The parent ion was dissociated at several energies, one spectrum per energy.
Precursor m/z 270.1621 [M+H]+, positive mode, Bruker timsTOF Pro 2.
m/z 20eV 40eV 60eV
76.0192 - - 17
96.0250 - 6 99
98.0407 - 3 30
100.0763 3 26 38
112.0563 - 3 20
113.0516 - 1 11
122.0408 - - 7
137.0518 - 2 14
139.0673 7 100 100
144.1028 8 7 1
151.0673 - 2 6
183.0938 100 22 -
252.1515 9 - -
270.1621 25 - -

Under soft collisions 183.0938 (C9H12FN2O+) leads; under hard collisions 139.0673 (C7H8FN2+) leads.
1. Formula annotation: C13H20FN3O2
2. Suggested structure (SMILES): CN(CC(O)CN1CCOCC1)c1ccc(F)cn1
3. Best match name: 1-[(5-fluoropyridin-2-yl)(methyl)amino]-3-(morpholin-4-yl)propan-2-ol
